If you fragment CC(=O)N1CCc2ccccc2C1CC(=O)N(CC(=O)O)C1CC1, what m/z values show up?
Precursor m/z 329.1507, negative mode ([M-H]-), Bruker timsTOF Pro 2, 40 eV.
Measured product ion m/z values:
- strong [> 30 %]: 114.0553 143.0499
- medium [5–30 %]: 86.0253 115.0542 145.0655
- weak [≤ 5 %]: 91.0544 144.0476 144.0797
Collision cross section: 252.3
